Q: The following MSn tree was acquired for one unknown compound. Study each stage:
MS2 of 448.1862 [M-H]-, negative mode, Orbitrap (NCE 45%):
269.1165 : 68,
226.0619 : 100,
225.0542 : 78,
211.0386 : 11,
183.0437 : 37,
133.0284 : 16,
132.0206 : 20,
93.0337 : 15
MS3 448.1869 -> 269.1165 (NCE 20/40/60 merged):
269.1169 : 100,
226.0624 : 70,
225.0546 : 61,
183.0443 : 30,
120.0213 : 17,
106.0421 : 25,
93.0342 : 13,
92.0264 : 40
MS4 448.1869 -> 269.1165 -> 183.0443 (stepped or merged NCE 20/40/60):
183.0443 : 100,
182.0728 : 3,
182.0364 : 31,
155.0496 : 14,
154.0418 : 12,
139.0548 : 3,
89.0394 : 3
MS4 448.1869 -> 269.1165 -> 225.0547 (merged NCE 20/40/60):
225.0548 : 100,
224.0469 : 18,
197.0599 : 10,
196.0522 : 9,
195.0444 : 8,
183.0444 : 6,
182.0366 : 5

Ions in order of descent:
C25H26N3O5- -(C10H11O3)-> C15H15N3O2- -(C3H8N3)-> C12H7O2-
C25H26N3O5- -(C10H11O3)-> C15H15N3O2- -(C3H8)-> C12H7N3O2-
FORMULA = C25H27N3O5
SMILES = c1cncn1CCCN1C(=O)C(=O)C(=C(O)c2ccc(OCCC)cc2)C1c1ccc(C)o1
